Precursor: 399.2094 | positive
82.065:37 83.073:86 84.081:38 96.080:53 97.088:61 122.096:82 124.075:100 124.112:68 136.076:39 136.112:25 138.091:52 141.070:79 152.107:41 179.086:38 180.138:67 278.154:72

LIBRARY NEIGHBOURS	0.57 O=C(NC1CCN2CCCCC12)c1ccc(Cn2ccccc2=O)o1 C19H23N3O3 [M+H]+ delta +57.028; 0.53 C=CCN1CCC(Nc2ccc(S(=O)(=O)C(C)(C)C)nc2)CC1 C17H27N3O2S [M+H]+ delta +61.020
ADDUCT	[M+H]+
CANDIDATE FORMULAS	C23H30N2O2S (-1.7 ppm), C15H32ClFN6OS (-2.4 ppm), C20H31FN2O3S (-4.6 ppm); 39 CHNOPSFCl formulas within 5 ppm
FORMULA	C23H30N2O2S
FRAGMENTS	278.154 C19H20NO+; 180.138 C11H18NO+; 141.070 C11H9+; 124.112 C8H14N+; 124.075 C7H10NO+; 122.096 C8H12N+; 97.088 C6H11N+; 83.073 C5H9N+
SMILES	CN=S1(=O)CCCC2(CCCN2C(=O)CCCc2ccc3ccccc3c2)C1
INSTRUMENT	Orbitrap ID-X
COLLISION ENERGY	NCE 60
